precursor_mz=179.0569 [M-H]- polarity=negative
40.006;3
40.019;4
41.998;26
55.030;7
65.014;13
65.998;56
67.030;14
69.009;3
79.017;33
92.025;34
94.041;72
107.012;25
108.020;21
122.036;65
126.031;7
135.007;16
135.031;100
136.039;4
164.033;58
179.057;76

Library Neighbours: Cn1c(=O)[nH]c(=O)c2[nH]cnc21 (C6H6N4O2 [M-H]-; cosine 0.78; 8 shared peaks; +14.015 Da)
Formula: C7H8N4O2
Diagnostic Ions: 41.998 = cyanate
Np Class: Alkaloids > Pseudoalkaloids > Purine alkaloids
Smiles: Cn1c(=O)c2[nH]cnc2n(C)c1=O
Name: theophylline
Reported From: Paullinia cupana, Ilex paraguariensis, Theobroma cacao, Camellia sinensis and others
Instrument: Orbitrap ID-X, MSn scans merged into one pseudo-MS2
Collision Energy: merged NCE 20/40/45/60
